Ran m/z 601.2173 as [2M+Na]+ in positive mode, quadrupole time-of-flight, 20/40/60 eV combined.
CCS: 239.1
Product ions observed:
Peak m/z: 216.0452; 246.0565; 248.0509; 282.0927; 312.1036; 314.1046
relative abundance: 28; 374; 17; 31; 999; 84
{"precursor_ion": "C32H38N2NaO4S2+", "fragments": "312.1036 C16H19NNaO2S+; 282.0927 C15H17NNaOS+; 246.0565 C11H13NNaO2S+", "formula": "C16H19NO2S", "smiles": "C12C=CC(C1)C(C(=O)NCC1OCCc3sccc31)C2"}
